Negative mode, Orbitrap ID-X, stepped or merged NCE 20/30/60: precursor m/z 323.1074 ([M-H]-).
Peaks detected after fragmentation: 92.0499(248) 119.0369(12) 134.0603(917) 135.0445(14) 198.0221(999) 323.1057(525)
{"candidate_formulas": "C15H20N2O4S (+0.9 ppm), C13H22F2N2OS2 (+1.6 ppm), C13H22FO6P (+2.7 ppm), C16H16N6S (-3.2 ppm), C16H13FN6O (+3.7 ppm); 32 CHNOPSFCl formulas within 5 ppm", "formula": "C15H20N2O4S", "precursor_ion": "C15H19N2O4S-", "rdbe": "7", "name": "acetohexamide", "smiles": "C(C)(=O)c1ccc(S(=O)(=O)NC(=O)NC2CCCCC2)cc1"}
